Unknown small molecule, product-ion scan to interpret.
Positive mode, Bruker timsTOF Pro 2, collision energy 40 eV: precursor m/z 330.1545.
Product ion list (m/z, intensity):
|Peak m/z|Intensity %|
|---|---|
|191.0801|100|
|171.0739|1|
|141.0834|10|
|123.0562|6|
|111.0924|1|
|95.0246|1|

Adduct [M+H]+ -> M = 330.1545 - 1.0073 = 329.1472 Da
formula_candidates=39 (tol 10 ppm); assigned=C14H18F3N5O; error=+2.7 ppm; rdbe=7
How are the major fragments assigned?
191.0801 C8H10F3N2+, loss of C6H9N3O
123.0562 C6H7N2O+, loss of C8H12F3N3
Q: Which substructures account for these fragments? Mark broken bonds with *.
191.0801 *C(c1c(C)nn(C)c1C)C(F)(F)F
123.0562 *C(=O)c1ccn(CC)n1
The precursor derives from 1-ethyl-N-[2,2,2-trifluoro-1-(1,3,5-trimethyl-1H-pyrazol-4-yl)ethyl]-1H-pyrazole-3-carboxamide (C14H18F3N5O), SMILES CCn1ccc(C(=O)NC(c2c(C)nn(C)c2C)C(F)(F)F)n1.
Other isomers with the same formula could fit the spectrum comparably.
